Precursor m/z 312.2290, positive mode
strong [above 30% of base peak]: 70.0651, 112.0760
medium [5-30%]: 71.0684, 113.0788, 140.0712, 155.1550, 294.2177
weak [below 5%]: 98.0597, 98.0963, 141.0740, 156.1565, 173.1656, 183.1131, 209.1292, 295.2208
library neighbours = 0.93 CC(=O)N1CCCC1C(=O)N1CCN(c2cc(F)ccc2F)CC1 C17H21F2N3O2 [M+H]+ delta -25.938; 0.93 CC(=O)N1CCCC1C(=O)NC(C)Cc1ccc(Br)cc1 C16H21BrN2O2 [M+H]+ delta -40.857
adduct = [M+H]+
formula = C16H29N3O3
smiles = C1CC(C(=O)N2CCCN(CC(C)(C)O)CC2)N(C(C)=O)C1
instrument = Bruker timsTOF Pro 2
collision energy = 40 eV
ccs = 168.1
